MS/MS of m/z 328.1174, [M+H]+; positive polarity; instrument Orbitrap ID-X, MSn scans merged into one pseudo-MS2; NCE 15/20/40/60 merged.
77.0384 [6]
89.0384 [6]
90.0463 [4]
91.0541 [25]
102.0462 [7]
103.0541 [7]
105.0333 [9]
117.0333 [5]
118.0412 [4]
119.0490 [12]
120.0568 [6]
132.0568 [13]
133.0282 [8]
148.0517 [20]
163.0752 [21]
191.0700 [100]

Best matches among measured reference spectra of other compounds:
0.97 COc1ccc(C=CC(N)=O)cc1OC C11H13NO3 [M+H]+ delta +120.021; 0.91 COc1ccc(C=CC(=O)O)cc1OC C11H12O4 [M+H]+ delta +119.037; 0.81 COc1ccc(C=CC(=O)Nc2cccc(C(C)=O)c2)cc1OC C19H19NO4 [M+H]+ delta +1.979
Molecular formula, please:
C18H17NO5
What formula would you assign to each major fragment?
191.0700 C11H11O3+, 163.0752 C10H11O2+, 148.0517 C9H8O2+, 133.0282 C8H5O2+, 132.0568 C9H8O+, 119.0490 C8H7O+, 105.0333 C7H5O+, 91.0541 C7H7+
Are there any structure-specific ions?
105.0333 = benzoyl; 91.0541 = benzyl/tropylium
Putative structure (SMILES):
C(=Cc1ccc(OC)c(OC)c1)C(=O)Nc1ccccc1C(=O)O
Name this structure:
tranilast
